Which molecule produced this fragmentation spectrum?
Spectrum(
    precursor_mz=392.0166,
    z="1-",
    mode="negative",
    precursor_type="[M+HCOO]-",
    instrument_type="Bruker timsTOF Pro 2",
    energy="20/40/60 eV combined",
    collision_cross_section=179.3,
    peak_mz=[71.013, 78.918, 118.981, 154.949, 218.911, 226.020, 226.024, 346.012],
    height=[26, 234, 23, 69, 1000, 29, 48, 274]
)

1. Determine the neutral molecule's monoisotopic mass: 347.0191
2. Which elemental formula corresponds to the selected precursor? C14H19BrNO5S-
3. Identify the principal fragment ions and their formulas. 346.012 C13H17BrNO3S-, 218.911 C6H4BrO2S-, 154.949 C6H4Br-, 78.918 Br-
4. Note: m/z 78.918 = Br-
5. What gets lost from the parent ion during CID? CH2O2 (formic acid from the adduct) to 346.012
6. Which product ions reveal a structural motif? 78.918 = bromide
7. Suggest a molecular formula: C13H18BrNO3S
8. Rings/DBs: 5
9. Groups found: amide, benzene ring, aryl bromide
10. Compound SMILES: CC(C)CNC(=O)CCS(=O)(=O)c1cccc(Br)c1
